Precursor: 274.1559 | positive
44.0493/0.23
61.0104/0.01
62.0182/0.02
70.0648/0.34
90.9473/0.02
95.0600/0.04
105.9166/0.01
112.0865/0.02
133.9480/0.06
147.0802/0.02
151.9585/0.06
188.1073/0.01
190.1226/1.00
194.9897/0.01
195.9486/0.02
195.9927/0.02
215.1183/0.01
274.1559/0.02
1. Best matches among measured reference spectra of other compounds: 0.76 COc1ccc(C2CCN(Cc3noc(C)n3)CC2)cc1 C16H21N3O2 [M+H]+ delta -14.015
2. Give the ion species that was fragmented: [M+H]+
3. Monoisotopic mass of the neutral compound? 273.1477
4. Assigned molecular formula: C15H19N3O2
5. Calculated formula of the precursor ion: C15H20N3O2+
6. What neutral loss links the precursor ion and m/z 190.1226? C3H4N2O
7. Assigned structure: n1oc(C)nc1CN1CCC(c2ccc(O)cc2)CC1
8. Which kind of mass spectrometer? Orbitrap ID-X
9. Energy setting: NCE 30%
